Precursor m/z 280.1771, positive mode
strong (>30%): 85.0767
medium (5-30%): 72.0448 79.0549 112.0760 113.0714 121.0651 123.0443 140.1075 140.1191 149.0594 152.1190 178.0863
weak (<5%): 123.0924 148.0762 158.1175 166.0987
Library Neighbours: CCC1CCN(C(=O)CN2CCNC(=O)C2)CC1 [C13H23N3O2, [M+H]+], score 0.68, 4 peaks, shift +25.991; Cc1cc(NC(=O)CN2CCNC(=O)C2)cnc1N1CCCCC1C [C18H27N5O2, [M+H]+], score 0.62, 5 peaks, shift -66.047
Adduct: [M+H]+
Neutral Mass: 279.1695
Formula: C13H21N5O2
Groups: amide; lactam; secondary amine; piperazine; pyrazole
Name: N-(1-ethyl-3,5-dimethyl-1H-pyrazol-4-yl)-2-(2-oxopiperazin-1-yl)acetamide
Smiles: c1(NC(=O)CN2CCNCC2=O)c(C)nn(CC)c1C
Instrument: Bruker timsTOF Pro 2
Collision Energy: 40 eV
Ccs: 168.4
